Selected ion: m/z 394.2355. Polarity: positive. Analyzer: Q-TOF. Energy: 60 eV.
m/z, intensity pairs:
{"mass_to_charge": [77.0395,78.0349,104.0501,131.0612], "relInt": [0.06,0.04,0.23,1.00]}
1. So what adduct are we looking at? [M+H]+
2. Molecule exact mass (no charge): 393.2277
3. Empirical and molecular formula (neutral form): C21H27N7O
4. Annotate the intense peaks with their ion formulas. 131.0612 C8H7N2+; 78.0349 C5H4N+
5. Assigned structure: Cc1nc(C(=O)N(C)C)nc(N2CCC(NCc3cccn4nccc34)C2)c1C
